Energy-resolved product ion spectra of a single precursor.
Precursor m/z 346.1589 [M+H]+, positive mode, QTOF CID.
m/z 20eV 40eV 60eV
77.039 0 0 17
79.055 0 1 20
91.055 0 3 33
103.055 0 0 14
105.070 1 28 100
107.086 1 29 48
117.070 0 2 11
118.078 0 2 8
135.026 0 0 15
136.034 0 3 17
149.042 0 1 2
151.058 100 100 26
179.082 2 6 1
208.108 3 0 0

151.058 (C9H11S+) rules the low-energy spectrum, and 105.070 (C8H9+) rules the high-energy one.
FRAGMENTS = 151.058 C9H11S+; 136.034 C8H8S+; 135.026 C8H7S+; 107.086 C8H11+; 105.070 C8H9+; 103.055 C8H7+; 91.055 C7H7+; 77.039 C6H5+
FORMULA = C18H23N3O2S
SMILES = CSc1cc(C)ccc1CNC(=O)c1c(C)nc(C(C)C)[nH]c1=O
